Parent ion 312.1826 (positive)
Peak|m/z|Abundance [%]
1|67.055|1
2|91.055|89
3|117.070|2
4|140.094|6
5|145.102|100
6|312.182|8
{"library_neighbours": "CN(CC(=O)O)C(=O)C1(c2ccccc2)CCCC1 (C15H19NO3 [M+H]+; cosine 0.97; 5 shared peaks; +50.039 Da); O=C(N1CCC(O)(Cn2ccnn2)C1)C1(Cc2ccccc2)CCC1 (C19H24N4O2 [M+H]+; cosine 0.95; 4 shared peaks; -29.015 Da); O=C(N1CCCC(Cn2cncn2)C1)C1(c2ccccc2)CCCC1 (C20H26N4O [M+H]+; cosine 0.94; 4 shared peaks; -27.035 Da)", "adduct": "[M+H]+", "formula": "C17H21N5O", "fragments": "145.102 C11H13+, 140.094 C5H10N5+, 91.055 C7H7+", "smiles": "O=C(N1CCC(c2nn[nH]n2)C1)C1(c2ccccc2)CCCC1", "name": "5-[1-(1-phenylcyclopentanecarbonyl)pyrrolidin-3-yl]-2H-1,2,3,4-tetrazole", "instrument": "Bruker timsTOF Pro 2", "collision_energy": "20/40/60 eV combined", "ccs": "248.0"}
